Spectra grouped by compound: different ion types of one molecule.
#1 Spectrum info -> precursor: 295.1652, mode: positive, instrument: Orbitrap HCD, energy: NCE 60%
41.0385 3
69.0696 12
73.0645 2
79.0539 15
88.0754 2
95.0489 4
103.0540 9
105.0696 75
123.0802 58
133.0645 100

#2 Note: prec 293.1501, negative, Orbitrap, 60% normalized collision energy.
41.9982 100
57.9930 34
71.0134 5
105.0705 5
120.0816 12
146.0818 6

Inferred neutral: 294.1579 from 295.1652 as [M+H]+; 294.1574 from 293.1501 as [M-H]-
Question: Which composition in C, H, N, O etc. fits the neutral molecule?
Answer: C15H22N2O4
Question: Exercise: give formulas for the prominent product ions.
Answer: from the [M-H]- precursor, 146.0818 C6H12NO3-, 120.0816 C8H10N-, 105.0705 C8H9-, 57.9930 CNO2-, 41.9982 CNO-
Question: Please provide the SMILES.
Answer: Cc1cc(C)cc(C(=O)NOCCCCCC(=O)NO)c1
